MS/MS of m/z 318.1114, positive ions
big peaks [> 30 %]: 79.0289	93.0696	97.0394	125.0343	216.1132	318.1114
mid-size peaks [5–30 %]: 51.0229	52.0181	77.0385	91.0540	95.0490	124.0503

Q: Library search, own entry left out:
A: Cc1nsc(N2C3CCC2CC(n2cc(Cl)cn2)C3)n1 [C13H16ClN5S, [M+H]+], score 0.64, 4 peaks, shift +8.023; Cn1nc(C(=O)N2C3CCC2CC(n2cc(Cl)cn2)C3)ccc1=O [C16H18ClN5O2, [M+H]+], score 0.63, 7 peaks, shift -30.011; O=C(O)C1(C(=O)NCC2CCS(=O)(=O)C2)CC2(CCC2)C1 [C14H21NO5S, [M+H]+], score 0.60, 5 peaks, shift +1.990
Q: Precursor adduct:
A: [M+H]+
Q: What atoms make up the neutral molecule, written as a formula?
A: C15H16ClN5O
Q: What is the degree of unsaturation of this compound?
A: 10
Q: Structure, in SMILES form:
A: O=C(c1cnccn1)N1C2CCC1CC(n1cc(Cl)cn1)C2
Q: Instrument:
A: Orbitrap ID-X, MSn scans merged into one pseudo-MS2
Q: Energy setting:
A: stepped or merged NCE 20/30/40/60
